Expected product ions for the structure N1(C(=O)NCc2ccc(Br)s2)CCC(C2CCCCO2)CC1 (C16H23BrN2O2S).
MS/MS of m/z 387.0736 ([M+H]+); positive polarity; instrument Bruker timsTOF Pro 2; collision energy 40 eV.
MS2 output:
peakList = {96.082: 28, 107.085: 28, 110.097: 137, 121.102: 34, 135.117: 63, 152.143: 431, 168.138: 48, 170.154: 229, 174.922: 1000, 178.123: 68, 196.134: 577}
